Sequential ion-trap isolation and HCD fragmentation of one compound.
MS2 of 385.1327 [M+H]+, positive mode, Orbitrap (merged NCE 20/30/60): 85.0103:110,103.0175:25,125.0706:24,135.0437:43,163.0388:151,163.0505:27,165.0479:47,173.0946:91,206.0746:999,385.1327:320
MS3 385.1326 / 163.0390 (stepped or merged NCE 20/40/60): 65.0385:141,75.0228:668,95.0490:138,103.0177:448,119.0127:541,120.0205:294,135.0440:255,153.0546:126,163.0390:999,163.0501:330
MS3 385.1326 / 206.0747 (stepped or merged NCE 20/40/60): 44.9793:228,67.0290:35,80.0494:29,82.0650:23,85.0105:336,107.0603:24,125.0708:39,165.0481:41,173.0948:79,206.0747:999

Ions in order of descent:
C19H21N4O3S+, minus C10H14N4S gives C9H7O3+
C19H21N4O3S+, minus C9H9NO3 gives C10H12N3S+
FORMULA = C19H20N4O3S
SMILES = COC(=O)c1ccc(C(=O)NCCc2csc(-n3nc(C)cc3C)n2)cc1
